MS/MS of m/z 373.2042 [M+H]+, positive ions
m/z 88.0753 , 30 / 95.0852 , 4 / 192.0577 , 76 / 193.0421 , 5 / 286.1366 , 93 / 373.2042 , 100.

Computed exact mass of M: 372.1973
Formulas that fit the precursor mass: C17H26F2N4O3 (-1.0 ppm), C20H25FN4O2 (+2.1 ppm), C19H30ClFN2O2 (-2.8 ppm), C12H30ClFN8S (-4.7 ppm); 31 CHNOPSFCl formulas within 5 ppm
Neutral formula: C17H26F2N4O3
Assign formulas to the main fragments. 286.1366 C13H18F2N3O2+; 192.0577 C6H8F2N3O2+; 95.0852 C7H11+; 88.0753 C4H10NO+
Resolved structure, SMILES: C1CCCCC1(CNC(=O)c1cc(OC(F)F)n(C)n1)N1CCOCC1
MS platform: Orbitrap ID-X
Collision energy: 20% (normalized)
